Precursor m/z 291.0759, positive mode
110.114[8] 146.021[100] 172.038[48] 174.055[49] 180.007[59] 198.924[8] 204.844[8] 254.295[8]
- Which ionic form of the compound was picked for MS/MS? [M+H]+
- Exact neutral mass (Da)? 290.0701
- Chemical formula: C12H13F3N2OS
- Molecular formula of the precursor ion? C12H14F3N2OS+
- Functional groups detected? amide, thioether, pyridine, trifluoromethyl
- Proposed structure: CC(Sc1ccc(C(F)(F)F)cn1)C(=O)NC1CC1
- Instrument: Bruker timsTOF Pro 2
- Collision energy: 60 eV
